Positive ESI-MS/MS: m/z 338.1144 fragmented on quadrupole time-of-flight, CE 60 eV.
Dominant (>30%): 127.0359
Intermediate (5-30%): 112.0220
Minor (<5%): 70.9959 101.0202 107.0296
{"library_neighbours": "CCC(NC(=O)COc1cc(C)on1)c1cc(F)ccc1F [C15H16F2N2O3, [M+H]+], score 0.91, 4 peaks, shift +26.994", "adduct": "[M+H]+", "formula": "C16H17F2N3OS", "fragments": "127.0359 C7H5F2+, 112.0220 C5H6NS+, 107.0296 C7H4F+", "smiles": "Cc1nc(CNC(=O)N(Cc2ccc(F)cc2F)C2CC2)cs1"}
